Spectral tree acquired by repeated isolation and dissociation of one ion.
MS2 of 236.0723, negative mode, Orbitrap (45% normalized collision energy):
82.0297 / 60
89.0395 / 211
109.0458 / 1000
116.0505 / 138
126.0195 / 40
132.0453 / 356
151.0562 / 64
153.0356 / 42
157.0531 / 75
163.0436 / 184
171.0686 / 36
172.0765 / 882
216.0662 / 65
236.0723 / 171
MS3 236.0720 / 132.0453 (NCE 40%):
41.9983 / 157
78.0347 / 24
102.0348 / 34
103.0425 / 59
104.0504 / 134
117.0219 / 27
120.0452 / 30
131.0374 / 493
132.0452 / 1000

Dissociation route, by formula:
C12H11FNO3-, minus C4H5FO2 gives C8H6NO-
Adduct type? [M-H]-. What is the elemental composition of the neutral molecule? C12H12FNO3. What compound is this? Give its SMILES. c1c(C)ccc(F)c1C(=O)NC1(C(=O)O)CC1.
